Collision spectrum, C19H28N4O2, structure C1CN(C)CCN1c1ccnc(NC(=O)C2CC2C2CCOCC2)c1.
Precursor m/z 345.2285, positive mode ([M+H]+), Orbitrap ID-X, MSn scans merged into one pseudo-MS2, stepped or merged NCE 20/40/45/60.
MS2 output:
Abundant (over 30%): 345.228 [C19H29N4O2+]	194.129	193.145 [C10H17N4+]. Less abundant (5 to 30%): 247.155 [C13H19N4O+]	219.124 [C11H15N4O+]	176.118 [C10H14N3+]	137.071	136.087 [C7H10N3+]	122.071 [C6H8N3+]	108.068 [C6H8N2+]	95.060 [C5H7N2+]	58.065 [C3H8N+].
